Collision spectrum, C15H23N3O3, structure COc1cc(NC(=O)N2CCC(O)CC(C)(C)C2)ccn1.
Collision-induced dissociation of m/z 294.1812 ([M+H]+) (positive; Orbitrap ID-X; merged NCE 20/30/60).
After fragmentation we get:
mass/charge I(rel) label
44.0493 0.03 C2H6N+
55.0540 0.02 C4H7+
67.0540 0.04 C5H7+
96.0442 0.05 C5H6NO+
106.0649 0.28 C7H8N+
126.0548 0.02 C6H8NO2+
126.1276 0.05 C8H16N+
136.0268 0.05 C6H4N2O2+
137.0345 0.14 C6H5N2O2+
142.0650 0.03
144.1383 0.20 C8H18NO+
151.0502 1.00 C7H7N2O2+
160.0758 0.03
172.0507 0.02 C9H6N3O+
294.1820 0.34 C15H24N3O3+
